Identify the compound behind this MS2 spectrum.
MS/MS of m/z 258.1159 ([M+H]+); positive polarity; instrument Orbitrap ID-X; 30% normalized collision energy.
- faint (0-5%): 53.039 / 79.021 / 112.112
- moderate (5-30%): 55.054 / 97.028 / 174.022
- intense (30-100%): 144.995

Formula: C12H19NO3S
Smiles: CCC1(CC)CN(S(=O)(=O)c2ccc(C)o2)C1
